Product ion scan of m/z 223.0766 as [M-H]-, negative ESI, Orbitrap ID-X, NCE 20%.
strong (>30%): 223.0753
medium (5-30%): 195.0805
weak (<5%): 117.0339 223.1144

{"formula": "C15H12O2", "name": "2-Hydroxychalcone", "smiles": "C(=CC(=O)c1ccccc1)c1ccccc1O"}
